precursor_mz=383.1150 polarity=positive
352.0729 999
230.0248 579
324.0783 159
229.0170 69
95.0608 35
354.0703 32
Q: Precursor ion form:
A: [M+H]+
Q: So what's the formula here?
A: C16H20Cl2N6O
Q: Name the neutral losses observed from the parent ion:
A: CH5N (methylamine) to 352.0729
Q: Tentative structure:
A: CNC(C(=O)N1CCN(c2ncc(Cl)cc2Cl)CC1)c1cnn(C)c1
Q: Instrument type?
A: Bruker timsTOF Pro 2
Q: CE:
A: 20 eV
Q: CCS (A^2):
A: 194.6
